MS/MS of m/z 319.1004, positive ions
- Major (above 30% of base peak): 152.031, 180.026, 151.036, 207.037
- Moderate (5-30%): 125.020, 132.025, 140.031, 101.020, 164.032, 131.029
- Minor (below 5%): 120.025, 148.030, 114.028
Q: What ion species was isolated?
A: [M+H]+
Q: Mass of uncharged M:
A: 318.0928
Q: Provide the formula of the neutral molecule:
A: C15H12F2N4O2
Q: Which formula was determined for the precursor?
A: C15H13F2N4O2+
Q: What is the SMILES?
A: Cc1cc(CNC(=O)c2c[nH]nc2-c2c(F)cccc2F)no1
Q: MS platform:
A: Bruker timsTOF Pro 2
Q: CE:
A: 60 eV
Q: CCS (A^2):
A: 167.9
